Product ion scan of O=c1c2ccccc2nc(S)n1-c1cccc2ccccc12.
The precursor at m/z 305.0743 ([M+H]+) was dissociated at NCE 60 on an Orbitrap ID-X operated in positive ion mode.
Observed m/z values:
162.001	999	C8H4NOS+
145.039	803	C8H5N2O+
128.062	725	C10H8+
271.088	380	C18H11N2O+
79.021	327
134.006	200
152.016	169
117.045	160	C7H5N2+
216.081	156
90.034	137
243.092	100	C17H11N2+
63.997	86
159.026	85
244.076	85
61.010	81
